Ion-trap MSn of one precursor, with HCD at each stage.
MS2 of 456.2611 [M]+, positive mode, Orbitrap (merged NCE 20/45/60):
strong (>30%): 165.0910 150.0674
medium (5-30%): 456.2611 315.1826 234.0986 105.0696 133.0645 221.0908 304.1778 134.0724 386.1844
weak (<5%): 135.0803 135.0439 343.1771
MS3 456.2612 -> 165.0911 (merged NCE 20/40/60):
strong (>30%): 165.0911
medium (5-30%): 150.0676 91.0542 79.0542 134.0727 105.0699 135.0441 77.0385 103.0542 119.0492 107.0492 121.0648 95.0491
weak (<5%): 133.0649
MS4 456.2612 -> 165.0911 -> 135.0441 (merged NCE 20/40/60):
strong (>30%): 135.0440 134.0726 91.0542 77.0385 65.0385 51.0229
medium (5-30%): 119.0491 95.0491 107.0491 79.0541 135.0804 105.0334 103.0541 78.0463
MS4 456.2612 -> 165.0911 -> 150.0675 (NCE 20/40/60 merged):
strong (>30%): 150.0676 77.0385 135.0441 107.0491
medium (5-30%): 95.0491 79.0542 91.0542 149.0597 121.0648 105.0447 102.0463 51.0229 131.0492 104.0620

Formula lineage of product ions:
C24H34N5O4+ -(C14H21N5O2)-> C10H13O2+ -(C2H6)-> C8H7O2+
C24H34N5O4+ -(C14H21N5O2)-> C10H13O2+ -(CH3)-> C9H10O2+
- Which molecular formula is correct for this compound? C24H34N5O4+
- Structural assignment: COc1ccc(CC[N+]2=C3N=C4C(C(=O)N(CCC(C)C)C(=O)N4C)N3CCC2)cc1OC
